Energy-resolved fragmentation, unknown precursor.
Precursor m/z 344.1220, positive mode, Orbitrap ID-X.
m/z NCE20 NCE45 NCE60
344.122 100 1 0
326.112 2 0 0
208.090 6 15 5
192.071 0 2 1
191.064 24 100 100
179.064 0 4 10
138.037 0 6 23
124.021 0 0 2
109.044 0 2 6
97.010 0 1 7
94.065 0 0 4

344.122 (C18H19FN3OS+) is most intense at low collision energy but is overtaken by 191.064 (C10H11N2S+) at high collision energy.
adduct: [M+H]+
formula: C18H18FN3OS
smiles: Cn1cc(-c2cccs2)nc1CCNC(=O)Cc1ccc(F)cc1
